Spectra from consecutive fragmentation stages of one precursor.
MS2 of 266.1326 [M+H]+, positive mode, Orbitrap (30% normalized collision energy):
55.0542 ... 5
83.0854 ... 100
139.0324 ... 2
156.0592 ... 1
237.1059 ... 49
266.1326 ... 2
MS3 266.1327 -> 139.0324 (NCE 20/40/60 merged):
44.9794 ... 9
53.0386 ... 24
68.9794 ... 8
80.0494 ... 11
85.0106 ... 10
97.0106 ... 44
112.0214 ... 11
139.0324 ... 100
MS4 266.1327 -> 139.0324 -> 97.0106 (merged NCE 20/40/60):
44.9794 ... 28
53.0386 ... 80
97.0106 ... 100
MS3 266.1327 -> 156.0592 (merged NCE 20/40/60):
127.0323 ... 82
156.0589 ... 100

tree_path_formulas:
C13H20N3OS+ -(C7H13NO)-> C6H7N2S+ -(CH2N2)-> C5H5S+
C13H20N3OS+ -(C7H10O)-> C6H10N3S+
Formula	C13H19N3OS
Smiles	CC1(C(=O)Nc2nc3c(s2)CNCC3)CCCC1
